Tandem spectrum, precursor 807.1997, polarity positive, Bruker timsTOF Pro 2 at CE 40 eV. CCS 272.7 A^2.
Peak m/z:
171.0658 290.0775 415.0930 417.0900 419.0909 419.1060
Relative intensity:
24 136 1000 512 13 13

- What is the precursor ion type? [2M+Na]+
- Exact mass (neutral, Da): 392.1040
- What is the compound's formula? C21H17ClN4O2
- Annotated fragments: 415.0930 C21H17ClN4NaO2+
- Which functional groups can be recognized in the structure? amide; benzene ring; pyridine; aryl chloride
- Structure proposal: O=C(NCc1nnc2ccccn12)c1ccccc1OCc1ccc(Cl)cc1
- Which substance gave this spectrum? 2-[(4-chlorophenyl)methoxy]-N-({[1,2,4]triazolo[4,3-a]pyridin-3-yl}methyl)benzamide
